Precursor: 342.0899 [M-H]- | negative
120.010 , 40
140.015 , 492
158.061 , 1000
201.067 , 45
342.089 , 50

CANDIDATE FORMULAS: C18H18NO4P (-0.5 ppm), C17H14FN3O4 (+1.0 ppm), C9H15F6N3O4 (+1.5 ppm), C11H23FN3O2PS2 (+5.4 ppm), C12H23ClNO6P (+5.9 ppm); 80 CHNOPSFCl formulas within 10 ppm
FORMULA: C17H14FN3O4
FRAGMENTS: 201.067 C11H9N2O2-; 158.061 C10H8NO-; 140.015 C6H3FNO2-
RDBE: 12
SMILES: CC(NC(=O)c1ccc([N+](=O)[O-])cc1F)c1ccc2c(c1)CC(=O)N2
INSTRUMENT: Bruker timsTOF Pro 2
COLLISION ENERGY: 20 eV
CCS: 183.8
